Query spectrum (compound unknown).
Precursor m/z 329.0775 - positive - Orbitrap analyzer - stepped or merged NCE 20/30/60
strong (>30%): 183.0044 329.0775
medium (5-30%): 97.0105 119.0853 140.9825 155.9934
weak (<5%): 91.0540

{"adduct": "[M+H]+", "neutral_mass": "328.0704", "formula": "C17H16N2OS2", "rdbe": "11", "groups": "amide, benzene ring, thiophene, thiazole", "smiles": "c1ccc(-c2csc(NC(=O)Cc3ccc(C)cc3C)n2)s1"}
